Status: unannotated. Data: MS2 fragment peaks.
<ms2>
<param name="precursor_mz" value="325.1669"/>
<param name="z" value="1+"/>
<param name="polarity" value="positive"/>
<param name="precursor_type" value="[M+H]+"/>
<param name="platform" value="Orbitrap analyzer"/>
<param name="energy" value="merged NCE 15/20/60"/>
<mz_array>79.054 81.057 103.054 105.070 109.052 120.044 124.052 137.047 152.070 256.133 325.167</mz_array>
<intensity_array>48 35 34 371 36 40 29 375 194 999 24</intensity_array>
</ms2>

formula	C18H20N4O2
smiles	COc1cc(CNn2cnnc2)ccc1OCCc1ccccc1
name	N-[3-methoxy-4-(2-phenylethoxy)benzyl]-4H-1,2,4-triazol-4-amine
